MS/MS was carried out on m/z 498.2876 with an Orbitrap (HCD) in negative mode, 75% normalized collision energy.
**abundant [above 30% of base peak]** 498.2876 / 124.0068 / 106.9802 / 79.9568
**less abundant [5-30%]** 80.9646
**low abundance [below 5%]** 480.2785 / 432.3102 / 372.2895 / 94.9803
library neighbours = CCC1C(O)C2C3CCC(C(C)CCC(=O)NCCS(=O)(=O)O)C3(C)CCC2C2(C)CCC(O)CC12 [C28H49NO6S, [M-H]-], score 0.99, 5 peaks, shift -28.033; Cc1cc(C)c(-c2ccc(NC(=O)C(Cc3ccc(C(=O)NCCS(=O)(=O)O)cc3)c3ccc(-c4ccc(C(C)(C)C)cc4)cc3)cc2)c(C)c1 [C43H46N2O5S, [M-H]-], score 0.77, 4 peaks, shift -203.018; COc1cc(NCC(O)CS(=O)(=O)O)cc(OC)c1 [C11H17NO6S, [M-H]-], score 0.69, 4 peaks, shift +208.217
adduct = [M-H]-
neutral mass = 499.2968
formula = C26H45NO6S
fragments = 124.0068 C2H6NO3S-; 106.9802 C2H3O3S-; 80.9646 HO3S-; 79.9568 O3S-
class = Lipids and lipid-like molecules > Steroids and steroid derivatives > Bile acids, alcohols and derivatives
np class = Terpenoids / Steroids
smiles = CC(CCC(=O)NCCS(=O)(=O)O)C1CCC2C3C(O)CC4CC(O)CCC4(C)C3CCC12C
main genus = Homo
